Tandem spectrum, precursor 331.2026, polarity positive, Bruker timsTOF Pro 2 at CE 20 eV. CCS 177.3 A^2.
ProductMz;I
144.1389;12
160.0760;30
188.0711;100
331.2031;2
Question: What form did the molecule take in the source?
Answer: [M+H]+
Question: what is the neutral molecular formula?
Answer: C19H26N2O3
Question: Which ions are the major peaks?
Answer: 188.0711 C11H10NO2+; 160.0760 C10H10NO+; 144.1389 C8H18NO+
Question: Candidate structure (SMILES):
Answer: O=C(CN1CCc2ccccc2C1=O)N1CCCCC(COC)C1
